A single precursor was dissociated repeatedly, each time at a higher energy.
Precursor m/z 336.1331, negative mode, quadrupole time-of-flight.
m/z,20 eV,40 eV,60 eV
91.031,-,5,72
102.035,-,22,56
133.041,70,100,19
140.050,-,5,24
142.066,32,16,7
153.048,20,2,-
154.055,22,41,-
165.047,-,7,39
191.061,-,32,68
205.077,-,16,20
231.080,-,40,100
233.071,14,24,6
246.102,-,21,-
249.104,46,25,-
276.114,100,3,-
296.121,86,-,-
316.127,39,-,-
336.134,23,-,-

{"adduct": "[M-H]-", "fragments": "316.127 C17H16F2N3O-, 296.121 C17H15FN3O-, 276.114 C17H14N3O-, 249.104 C16H13N2O-, 233.071 C15H9N2O-, 205.077 C14H9N2-, 191.061 C13H7N2-, 154.055 C7H7FN2O-", "formula": "C17H18F3N3O", "smiles": "CN1CC(C(=O)NC2(c3cccc(C#N)c3)CC2)C(C(F)(F)F)C1"}
